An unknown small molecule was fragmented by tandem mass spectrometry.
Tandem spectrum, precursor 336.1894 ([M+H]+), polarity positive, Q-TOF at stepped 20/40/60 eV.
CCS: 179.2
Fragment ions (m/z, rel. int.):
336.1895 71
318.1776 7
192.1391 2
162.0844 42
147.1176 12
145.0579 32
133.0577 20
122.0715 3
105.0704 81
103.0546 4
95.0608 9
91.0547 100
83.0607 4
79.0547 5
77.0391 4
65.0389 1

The [M+H]+ assignment implies a neutral mass of 336.1894 - 1.0073 = 335.1821 Da.
There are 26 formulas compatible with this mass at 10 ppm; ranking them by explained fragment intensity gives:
C18H23F2N3O +3.6 ppm, 98%
C15H24F3N3O2 +0.2 ppm, 97%
C15H27F2N3OS -6.5 ppm, 97%
C11H20F3N9 +8.2 ppm, 97%
C21H22FN3 +7.0 ppm, 81%
The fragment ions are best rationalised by C18H23F2N3O (delta +3.6 ppm, RDBE 8).
Candidate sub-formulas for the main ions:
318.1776 C18H22F2N3+, loss of water (H2O)
162.0844 C6H10F2N3+, loss of C12H14O
145.0579 C6H7F2N2+, loss of C12H17NO
133.0577 C5H7F2N2+, loss of C13H17NO
95.0608 C5H7N2+, loss of C13H17F2NO
91.0547 C7H7+, loss of C11H17F2N3O; benzyl/tropylium
79.0547 C6H7+, loss of C12H17F2N3O
We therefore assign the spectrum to CCC(C)C(C(=O)NCCc1nccn1C(F)F)c1ccccc1, a compound of formula C18H23F2N3O.
